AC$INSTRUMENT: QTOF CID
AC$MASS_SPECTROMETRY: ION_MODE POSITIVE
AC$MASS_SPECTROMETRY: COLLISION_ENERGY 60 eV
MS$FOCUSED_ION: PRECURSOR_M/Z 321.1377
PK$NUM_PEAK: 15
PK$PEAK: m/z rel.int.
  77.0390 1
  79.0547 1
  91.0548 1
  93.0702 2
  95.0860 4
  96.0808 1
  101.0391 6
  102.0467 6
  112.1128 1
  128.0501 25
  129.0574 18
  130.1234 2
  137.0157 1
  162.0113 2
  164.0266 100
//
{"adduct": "[M+H]+", "formula": "C17H21ClN2O2", "smiles": "CC1CC(CO)CCN1C(=O)Cc1c[nH]c2ccc(Cl)cc12", "name": "rac-2-(5-chloro-1H-indol-3-yl)-1-[(2R,4R)-4-(hydroxymethyl)-2-methylpiperidin-1-yl]ethan-1-one"}
